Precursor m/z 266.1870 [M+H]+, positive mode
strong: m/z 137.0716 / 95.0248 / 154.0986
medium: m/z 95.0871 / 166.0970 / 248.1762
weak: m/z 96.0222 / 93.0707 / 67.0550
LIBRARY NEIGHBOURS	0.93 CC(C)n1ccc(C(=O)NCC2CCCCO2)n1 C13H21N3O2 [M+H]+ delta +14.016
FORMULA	C14H23N3O2
SMILES	CC(C)n1ccc(C(=O)NCC2(O)CCCC2C)n1
INSTRUMENT	Bruker timsTOF Pro 2
COLLISION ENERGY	stepped 20/40/60 eV
CCS	272.4
